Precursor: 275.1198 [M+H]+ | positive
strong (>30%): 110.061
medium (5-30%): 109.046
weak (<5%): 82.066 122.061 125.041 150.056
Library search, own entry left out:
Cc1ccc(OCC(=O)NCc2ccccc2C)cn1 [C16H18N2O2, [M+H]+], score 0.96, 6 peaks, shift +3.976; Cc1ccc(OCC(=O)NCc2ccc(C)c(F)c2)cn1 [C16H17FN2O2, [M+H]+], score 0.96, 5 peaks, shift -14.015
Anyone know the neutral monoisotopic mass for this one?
274.1118
Give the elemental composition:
C15H15FN2O2
Which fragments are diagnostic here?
109.046 = fluorobenzyl
2D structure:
Cc1ccc(OCC(=O)NCc2ccccc2F)cn1
Which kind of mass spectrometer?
Bruker timsTOF Pro 2
Energy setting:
40 eV
CCS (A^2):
163.4
